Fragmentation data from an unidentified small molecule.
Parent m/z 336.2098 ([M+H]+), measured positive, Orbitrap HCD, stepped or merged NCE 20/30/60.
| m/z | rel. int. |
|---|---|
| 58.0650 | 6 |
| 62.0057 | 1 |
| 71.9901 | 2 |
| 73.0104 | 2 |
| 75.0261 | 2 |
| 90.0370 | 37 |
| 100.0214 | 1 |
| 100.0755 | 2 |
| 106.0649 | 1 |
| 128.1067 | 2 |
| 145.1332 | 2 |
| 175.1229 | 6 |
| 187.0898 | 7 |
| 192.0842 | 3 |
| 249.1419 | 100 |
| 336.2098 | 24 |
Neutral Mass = 335.2031
Precursor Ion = C18H30N3OS+
Fragments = 249.1419 C14H21N2S+, 187.0898 C8H15N2OS+, 90.0370 C3H8NS+, 58.0650 C3H8N+
Neutral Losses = C4H9NO (morpholine) to 249.1419
Formula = C18H29N3OS
Rdbe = 6
Groups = tertiary amine; aniline nitrogen; benzene ring; morpholine
Name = 1-(4-butylphenyl)-3-[3-(morpholin-4-yl)propyl]thiourea
Smiles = CCCCc1ccc(NC(=S)NCCCN2CCOCC2)cc1
